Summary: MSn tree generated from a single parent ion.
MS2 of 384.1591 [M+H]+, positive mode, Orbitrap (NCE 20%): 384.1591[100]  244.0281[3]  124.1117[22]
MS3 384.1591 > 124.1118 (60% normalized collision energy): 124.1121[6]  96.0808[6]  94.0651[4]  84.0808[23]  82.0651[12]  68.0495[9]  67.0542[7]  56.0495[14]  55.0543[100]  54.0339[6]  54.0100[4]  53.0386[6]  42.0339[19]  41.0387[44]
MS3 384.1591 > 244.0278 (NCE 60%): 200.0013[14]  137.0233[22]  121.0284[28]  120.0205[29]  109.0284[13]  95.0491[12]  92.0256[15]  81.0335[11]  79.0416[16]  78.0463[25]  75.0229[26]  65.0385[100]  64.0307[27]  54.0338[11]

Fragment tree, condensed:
C17H26N3O5S+ -(C9H12N2O5S)-> C8H14N+
C17H26N3O5S+ -(C8H16N2)-> C9H10NO5S+
Which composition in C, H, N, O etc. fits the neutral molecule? C17H25N3O5S. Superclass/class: Benzenoids > Benzene and substituted derivatives > Benzenesulfonamides. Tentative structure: C=CCN1CCCC1CNC(=O)c1cc(S(N)(=O)=O)cc(OC)c1OC. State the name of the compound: Veralipride.
